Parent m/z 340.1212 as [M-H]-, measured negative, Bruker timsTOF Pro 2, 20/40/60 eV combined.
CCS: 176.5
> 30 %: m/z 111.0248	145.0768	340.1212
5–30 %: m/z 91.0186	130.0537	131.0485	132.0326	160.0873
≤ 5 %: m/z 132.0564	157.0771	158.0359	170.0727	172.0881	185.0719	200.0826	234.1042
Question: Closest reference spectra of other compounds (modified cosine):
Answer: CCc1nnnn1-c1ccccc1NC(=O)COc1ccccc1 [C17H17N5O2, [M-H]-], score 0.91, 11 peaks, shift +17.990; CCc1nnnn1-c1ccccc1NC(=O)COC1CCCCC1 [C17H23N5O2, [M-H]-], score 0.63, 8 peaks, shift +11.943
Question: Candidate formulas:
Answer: C9H20FN7O4S (+1.0 ppm), C17H16FN5O2 (-1.0 ppm), C12H17ClFN9 (+1.6 ppm), C11H21ClFN5O4 (+5.5 ppm), C13H20N5O4P (+9.3 ppm); 52 CHNOPSFCl formulas within 10 ppm
Question: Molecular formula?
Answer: C17H16FN5O2
Question: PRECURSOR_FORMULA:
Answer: C17H15FN5O2-
Question: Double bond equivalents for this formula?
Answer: 12
Question: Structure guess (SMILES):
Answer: O=C(COc1ccccc1F)Nc1ccccc1-n1nnnc1CC
Question: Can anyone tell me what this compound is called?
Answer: N-[2-(5-ethyl-1H-1,2,3,4-tetrazol-1-yl)phenyl]-2-(2-fluorophenoxy)acetamide
